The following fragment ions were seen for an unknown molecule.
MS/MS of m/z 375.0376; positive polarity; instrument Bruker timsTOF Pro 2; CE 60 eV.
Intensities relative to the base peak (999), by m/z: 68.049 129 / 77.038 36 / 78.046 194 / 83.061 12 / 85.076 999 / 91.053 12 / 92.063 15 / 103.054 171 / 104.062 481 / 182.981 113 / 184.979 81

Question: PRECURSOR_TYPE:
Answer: [M+H]+
Question: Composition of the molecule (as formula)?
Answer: C14H19BrN2O3S
Question: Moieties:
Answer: amide, sulfonamide, benzene ring, piperazine, aryl bromide
Question: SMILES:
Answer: CC(=O)N1CCN(S(=O)(=O)c2cc(C)c(C)cc2Br)CC1
